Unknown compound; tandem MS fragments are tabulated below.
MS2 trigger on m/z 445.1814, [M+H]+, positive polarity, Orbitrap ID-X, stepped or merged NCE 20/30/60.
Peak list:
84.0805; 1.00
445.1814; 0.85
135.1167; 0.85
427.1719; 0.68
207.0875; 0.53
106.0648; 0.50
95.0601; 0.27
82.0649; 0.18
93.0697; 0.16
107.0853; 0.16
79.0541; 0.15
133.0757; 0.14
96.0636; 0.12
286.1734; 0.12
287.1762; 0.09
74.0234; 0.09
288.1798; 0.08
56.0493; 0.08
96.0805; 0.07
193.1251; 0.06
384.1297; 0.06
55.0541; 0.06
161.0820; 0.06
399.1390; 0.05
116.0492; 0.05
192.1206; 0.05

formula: C25H30Cl2N2O
smiles: OC(c1cc(C23CC4CC(CC(C4)C2)C3)nc2c(Cl)cc(Cl)cc12)C1CCCCN1
